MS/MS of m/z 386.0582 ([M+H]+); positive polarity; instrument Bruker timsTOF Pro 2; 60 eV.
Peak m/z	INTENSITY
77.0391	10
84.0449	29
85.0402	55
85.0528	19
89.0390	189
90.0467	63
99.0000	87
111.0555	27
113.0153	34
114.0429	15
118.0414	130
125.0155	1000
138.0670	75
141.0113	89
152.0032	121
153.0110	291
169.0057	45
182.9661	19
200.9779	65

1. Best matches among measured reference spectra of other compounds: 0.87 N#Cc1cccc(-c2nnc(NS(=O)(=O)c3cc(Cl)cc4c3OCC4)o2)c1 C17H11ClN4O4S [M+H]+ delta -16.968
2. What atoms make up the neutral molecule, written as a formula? C15H16ClN3O5S
3. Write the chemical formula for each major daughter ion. 200.9779 C8H6ClO2S+; 138.0670 C6H8N3O+; 125.0155 C7H6Cl+; 99.0000 C5H4Cl+; 89.0390 C7H5+
4. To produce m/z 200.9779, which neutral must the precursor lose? C7H11N3O3
5. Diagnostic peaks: 125.0155 = chlorobenzyl
6. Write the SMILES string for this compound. Cc1nnc(C2CN(S(=O)(=O)c3cc(Cl)cc4c3OCC4)CCO2)o1
